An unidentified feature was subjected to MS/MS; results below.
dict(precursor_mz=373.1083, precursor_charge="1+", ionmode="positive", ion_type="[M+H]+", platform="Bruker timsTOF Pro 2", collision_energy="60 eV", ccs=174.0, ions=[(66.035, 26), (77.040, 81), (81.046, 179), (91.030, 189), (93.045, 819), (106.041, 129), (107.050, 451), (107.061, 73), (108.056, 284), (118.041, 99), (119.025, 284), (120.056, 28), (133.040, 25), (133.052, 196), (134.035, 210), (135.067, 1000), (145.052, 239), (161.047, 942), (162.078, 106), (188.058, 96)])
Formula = C16H16N6O3S
Smiles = CS(=O)(=O)c1ccc(CNC(=O)Nc2cccnc2-n2cncn2)cc1
